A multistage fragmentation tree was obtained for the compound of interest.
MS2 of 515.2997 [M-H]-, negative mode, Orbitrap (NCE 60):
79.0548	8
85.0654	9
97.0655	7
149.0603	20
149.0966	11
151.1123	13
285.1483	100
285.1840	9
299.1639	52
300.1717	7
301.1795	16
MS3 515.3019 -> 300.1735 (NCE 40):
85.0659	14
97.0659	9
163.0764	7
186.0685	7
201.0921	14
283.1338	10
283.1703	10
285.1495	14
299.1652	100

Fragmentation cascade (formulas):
C30H43O7- -(C11H19O4)-> C19H24O3-
formula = C30H44O7
class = Lipids and lipid-like molecules > Prenol lipids > Triterpenoids
smiles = CC(CC(=O)CC(C)C1CC(O)C2(C)C3=C(C(=O)CC12C)C1(C)CCC(=O)C(C)(C)C1CC3O)C(=O)O
name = Ganoderic acid A
main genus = Ganoderma
